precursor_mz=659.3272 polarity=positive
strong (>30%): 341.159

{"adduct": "[2M+Na]+", "formula": "C16H22N4O3", "fragments": "341.159 C16H22N4NaO3+", "instrument": "Bruker timsTOF Pro 2", "collision_energy": "40 eV", "ccs": "260.8"}
